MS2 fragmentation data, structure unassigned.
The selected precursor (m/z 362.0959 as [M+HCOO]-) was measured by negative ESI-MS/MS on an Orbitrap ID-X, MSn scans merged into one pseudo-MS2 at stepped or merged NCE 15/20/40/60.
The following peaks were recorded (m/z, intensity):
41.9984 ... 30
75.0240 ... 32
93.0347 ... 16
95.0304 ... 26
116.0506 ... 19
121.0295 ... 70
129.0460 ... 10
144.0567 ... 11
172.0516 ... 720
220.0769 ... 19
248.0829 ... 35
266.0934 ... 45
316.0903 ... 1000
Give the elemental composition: C16H13F2N3O2
Substructures: amide, benzene ring, pyrazole
Q: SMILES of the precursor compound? Cc1[nH]nc2cc(NC(=O)c3cccc(OC(F)F)c3)ccc12
